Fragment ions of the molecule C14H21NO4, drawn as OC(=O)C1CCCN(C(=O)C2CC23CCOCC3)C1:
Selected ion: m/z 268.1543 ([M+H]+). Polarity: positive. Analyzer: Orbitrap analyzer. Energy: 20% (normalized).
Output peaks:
abundant, 30-100%: 130.0864 [C6H12NO2+], 268.1541 [C14H22NO4+] | less abundant, 5-30%: 93.0700 [C7H9+], 139.0755 [C8H11O2+], 250.1436 [C14H20NO3+] | low abundance, 0-5%: 112.0758 [C6H10NO+], 91.0544 [C7H7+]
